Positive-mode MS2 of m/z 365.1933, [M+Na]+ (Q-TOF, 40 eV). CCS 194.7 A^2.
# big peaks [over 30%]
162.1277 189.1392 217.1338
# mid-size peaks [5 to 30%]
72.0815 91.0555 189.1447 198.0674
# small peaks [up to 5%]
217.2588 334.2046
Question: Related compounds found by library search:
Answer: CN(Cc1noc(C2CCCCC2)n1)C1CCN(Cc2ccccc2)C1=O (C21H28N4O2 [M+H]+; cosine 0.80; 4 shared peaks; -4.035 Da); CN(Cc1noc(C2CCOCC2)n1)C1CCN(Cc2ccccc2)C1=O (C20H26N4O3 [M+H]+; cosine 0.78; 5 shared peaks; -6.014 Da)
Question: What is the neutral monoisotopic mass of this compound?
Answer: 342.2056
Question: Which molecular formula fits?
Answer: C19H26N4O2
Question: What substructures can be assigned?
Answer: lactam, tertiary amine, benzene ring
Question: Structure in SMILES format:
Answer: c1(C(C)(C)C)nc(CN(C)C2CCN(Cc3ccccc3)C2=O)no1
Question: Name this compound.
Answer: 1-benzyl-3-{[(5-tert-butyl-1,2,4-oxadiazol-3-yl)methyl](methyl)amino}pyrrolidin-2-one
